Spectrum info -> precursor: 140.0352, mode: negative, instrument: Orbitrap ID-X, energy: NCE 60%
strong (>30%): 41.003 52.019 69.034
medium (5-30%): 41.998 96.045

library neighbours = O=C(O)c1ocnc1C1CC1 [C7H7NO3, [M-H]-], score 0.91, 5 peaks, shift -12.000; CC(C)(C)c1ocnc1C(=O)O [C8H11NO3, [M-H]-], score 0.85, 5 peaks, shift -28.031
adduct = [M-H]-
formula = C6H7NO3
fragments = 96.045 C5H6NO-, 52.019 C3H2N-
rdbe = 4
groups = carboxylic acid
smiles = CCc1ncoc1C(=O)O
name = 4-ETHYL-1,3-OXAZOLE-5-CARBOXYLIC ACID
